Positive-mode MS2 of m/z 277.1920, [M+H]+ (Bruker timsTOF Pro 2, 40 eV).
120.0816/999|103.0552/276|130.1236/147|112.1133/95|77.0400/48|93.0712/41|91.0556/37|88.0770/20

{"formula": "C16H24N2O2", "diagnostic_ions": "120.0816 = phenylalanine immonium; 91.0556 = benzyl/tropylium; 77.0400 = phenyl", "rdbe": "6", "smiles": "CCC1CN(C(=O)C(N)Cc2ccccc2)CC(C)O1"}
